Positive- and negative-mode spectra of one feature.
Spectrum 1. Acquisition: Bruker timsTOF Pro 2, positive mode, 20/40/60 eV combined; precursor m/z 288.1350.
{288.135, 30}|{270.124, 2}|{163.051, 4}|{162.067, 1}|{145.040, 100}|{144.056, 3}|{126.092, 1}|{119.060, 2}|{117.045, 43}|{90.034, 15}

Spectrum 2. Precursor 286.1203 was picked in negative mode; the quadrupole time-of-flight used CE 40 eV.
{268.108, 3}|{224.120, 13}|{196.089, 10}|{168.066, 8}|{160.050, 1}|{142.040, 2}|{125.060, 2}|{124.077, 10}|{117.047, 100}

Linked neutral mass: 287.1277 from 288.1350 as [M+H]+; 287.1276 from 286.1203 as [M-H]-
{"formula": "C15H17N3O3", "fragments": "from the [M+H]+ precursor, 145.040 C8H5N2O+, 117.045 C7H5N2+", "smiles": "O=C(NC1CCC(C(=O)O)CC1)c1cc2cccnc2[nH]1", "name": "4-{1H-pyrrolo[2,3-b]pyridine-2-amido}cyclohexane-1-carboxylic acid"}
